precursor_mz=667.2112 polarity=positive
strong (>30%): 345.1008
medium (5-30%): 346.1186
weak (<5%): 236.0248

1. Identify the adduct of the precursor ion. [2M+Na]+
2. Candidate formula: C14H18N4O3S
3. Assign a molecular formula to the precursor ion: C28H36N8NaO6S2+
4. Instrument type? Bruker timsTOF Pro 2
5. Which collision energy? stepped 20/40/60 eV
6. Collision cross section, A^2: 238.0
